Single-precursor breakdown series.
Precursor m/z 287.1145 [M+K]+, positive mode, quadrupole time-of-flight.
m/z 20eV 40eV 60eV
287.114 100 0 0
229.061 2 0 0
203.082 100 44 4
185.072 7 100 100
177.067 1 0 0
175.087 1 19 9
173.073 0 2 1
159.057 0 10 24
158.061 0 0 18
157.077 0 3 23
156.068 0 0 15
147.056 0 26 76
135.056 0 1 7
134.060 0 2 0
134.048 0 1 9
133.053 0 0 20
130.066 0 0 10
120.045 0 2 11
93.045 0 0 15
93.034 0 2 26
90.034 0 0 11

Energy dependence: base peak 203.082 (C11H11N2O2+) at low CE -> 185.072 (C11H9N2O+) at high CE.
Can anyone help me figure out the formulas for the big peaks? 203.082 C11H11N2O2+; 185.072 C11H9N2O+; 175.087 C10H11N2O+; 158.061 C10H8NO+; 157.077 C10H9N2+; 156.068 C10H8N2+; 133.053 C8H7NO+; 93.045 C5H5N2+. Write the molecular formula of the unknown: C14H20N2O2. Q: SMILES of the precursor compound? COc1cccc(CCNC(=O)C2(N)CCC2)c1.
